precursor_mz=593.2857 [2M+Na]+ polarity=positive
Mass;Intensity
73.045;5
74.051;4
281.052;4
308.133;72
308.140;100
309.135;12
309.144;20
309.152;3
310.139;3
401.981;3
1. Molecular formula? C16H19N3O2
2. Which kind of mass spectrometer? Bruker timsTOF Pro 2
3. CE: 40 eV
4. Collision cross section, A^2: 224.0
